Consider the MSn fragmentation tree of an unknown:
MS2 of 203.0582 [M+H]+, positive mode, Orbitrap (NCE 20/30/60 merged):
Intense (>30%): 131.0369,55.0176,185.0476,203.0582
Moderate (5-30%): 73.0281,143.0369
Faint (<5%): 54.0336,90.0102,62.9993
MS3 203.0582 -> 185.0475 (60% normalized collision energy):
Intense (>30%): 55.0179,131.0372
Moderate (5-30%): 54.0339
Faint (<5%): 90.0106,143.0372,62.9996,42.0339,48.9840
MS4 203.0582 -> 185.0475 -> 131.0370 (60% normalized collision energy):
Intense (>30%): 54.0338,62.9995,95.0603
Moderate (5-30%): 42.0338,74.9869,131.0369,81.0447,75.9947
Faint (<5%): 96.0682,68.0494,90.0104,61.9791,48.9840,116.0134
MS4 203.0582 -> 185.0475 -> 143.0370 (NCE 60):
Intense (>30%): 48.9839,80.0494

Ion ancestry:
C8H12ClN2O2+ -(H2O)-> C8H10ClN2O+ -(C3H2O)-> C5H8ClN2+
C8H12ClN2O2+ -(H2O)-> C8H10ClN2O+ -(C2H2O)-> C6H8ClN2+
Question: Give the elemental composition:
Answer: C8H11ClN2O2
Question: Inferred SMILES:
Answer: Cc1nn(CCC(=O)O)c(C)c1Cl
